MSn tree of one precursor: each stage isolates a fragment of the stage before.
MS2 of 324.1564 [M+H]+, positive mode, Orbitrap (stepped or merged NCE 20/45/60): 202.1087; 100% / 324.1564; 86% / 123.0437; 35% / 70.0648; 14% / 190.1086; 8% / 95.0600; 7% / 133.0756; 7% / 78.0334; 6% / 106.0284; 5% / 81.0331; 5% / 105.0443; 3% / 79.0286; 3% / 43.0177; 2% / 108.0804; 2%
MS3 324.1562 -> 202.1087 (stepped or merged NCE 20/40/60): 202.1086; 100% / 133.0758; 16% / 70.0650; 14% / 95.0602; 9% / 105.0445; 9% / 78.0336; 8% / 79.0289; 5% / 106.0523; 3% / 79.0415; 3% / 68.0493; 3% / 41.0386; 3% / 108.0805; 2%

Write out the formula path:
C16H18N7O+ -(C6H6N2O)-> C10H12N5+
Formula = C16H17N7O
Smiles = O=C(NCc1nnc2ccc(N3CCCC3)nn12)c1ccncc1
